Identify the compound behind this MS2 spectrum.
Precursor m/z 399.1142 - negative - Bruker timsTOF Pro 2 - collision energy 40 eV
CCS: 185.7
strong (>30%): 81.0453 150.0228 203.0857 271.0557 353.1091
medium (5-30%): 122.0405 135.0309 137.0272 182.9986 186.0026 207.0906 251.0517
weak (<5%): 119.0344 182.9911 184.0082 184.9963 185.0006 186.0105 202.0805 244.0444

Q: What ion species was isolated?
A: [M+HCOO]-
Q: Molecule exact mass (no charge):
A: 354.1162
Q: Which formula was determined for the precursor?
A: C16H20FN4O5S-
Q: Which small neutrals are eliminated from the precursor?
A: CH2O2 (formic acid from the adduct) to 353.1091
Q: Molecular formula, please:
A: C15H19FN4O3S
Q: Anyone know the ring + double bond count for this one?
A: 8
Q: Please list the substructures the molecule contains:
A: aniline nitrogen; sulfonamide; benzene ring; morpholine; pyrazole; aryl fluoride
Q: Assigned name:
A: 4-fluoro-N-[(1-methyl-1H-pyrazol-5-yl)methyl]-3-(morpholine-4-sulfonyl)aniline
Q: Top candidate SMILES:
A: Cn1nccc1CNc1ccc(F)c(S(=O)(=O)N2CCOCC2)c1
